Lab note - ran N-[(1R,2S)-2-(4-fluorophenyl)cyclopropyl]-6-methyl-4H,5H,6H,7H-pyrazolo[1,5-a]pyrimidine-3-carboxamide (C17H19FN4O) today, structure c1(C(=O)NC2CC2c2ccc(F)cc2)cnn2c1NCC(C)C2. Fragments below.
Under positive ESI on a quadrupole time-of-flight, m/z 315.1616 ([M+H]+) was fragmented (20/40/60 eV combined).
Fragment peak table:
m_z <- c(315.1624, 122.0358, 164.0830, 95.0247, 135.0620, 109.0458, 152.0877, 115.0550, 273.1152, 96.0566, 138.1032, 133.0460)
rel <- c(100, 55, 16, 9, 7, 7, 6, 5, 5, 5, 3, 3)
annotation <- c("C17H20FN4O+", "C5H4N3O+", "C8H10N3O+", "C4H3N2O+", "C9H8F+", "C7H6F+", "C9H11FN+", NA, "C14H14FN4O+", NA, NA, "C9H6F+")
